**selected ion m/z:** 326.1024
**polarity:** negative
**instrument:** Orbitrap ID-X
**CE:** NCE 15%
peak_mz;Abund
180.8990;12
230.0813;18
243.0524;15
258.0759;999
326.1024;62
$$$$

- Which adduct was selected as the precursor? [M-H]-
- What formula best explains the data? C18H17NO5
- Sum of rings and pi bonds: 11
- Putative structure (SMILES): COc1ccc(C(=O)NCC(O)(c2ccoc2)c2ccco2)cc1
